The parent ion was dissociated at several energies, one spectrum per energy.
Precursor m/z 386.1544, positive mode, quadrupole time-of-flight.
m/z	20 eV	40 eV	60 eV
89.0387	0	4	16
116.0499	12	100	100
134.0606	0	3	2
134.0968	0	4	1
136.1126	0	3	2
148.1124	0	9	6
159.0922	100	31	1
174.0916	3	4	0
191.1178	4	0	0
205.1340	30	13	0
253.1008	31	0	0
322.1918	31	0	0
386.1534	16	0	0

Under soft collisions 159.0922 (C10H11N2+) leads; under hard collisions 116.0499 (C8H6N+) leads.
Ion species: [M+H]+
Composition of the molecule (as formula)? C20H23N3O3S
Any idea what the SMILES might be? CCN(C(=O)CN(C)S(=O)(=O)Cc1ccc(C#N)cc1)c1ccccc1C
